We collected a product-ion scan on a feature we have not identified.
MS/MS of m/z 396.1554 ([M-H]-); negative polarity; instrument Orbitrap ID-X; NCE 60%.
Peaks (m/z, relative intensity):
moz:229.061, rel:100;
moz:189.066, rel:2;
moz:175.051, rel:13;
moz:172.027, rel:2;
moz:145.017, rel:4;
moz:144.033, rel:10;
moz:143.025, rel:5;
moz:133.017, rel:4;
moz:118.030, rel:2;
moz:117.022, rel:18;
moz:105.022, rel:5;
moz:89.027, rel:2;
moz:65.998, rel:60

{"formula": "C21H23N3O5", "name": "Navarixin", "smiles": "CCC(Nc1c(Nc2cccc(C(=O)N(C)C)c2O)c(=O)c1=O)c1ccc(C)o1"}
